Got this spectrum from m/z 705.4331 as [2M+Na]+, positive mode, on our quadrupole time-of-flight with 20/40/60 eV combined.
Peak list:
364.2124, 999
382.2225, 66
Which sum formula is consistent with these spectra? C19H27N5O
